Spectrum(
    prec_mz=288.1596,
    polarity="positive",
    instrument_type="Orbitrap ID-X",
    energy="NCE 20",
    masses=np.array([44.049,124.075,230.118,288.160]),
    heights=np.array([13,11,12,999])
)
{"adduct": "[M+H]+", "neutral_mass": "287.1521", "formula": "C17H21NO3", "class": "Phenylpyrrolidines", "groups": "ketone, methoxy, benzene ring", "name": "D7-Mesembrenone", "smiles": "COc1ccc(C23CCC(=O)C=C2N(C)CC3)cc1OC"}
